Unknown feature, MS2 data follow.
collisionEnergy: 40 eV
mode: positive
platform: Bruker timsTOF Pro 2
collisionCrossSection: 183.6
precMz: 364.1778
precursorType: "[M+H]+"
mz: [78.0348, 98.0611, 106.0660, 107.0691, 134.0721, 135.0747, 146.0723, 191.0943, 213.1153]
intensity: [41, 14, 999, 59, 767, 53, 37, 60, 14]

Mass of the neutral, [M+H]+ basis: 364.1778 - 1.0073 = 363.1705 Da
There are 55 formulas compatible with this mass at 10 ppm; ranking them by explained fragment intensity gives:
C17H22FN5O3 -0.4 ppm, 100%
C18H26N3O3P -1.8 ppm, 100%
C20H21N5O2 +2.7 ppm, 100%
C12H22F5N5O2 +3.2 ppm, 100%
Candidate C20H21N5O2 preferred (+2.7 ppm, RDBE 13); candidates such as C17H22FN5O3 achieve the same coverage only with more heteroatom kinds.
Assigned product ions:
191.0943 C9H11N4O+, loss of C11H11NO
146.0723 C8H8N3+, loss of C12H14N2O2
134.0721 C7H8N3+, loss of C13H14N2O2
106.0660 C7H8N+, loss of C13H14N4O2
78.0348 C5H4N+, loss of C15H18N4O2
Substructures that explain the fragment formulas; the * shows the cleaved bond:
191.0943 *NCC(=O)Nc1nc2ccccc2n1*
146.0723 *Cn1c(N*)nc2ccccc21
134.0721 *Nc1nc2ccccc2n1*
106.0660 *CCc1ccccn1
Annotation: O=C(CNC(=O)C1CC1)Nc1nc2ccccc2n1CCc1ccccn1, C20H21N5O2
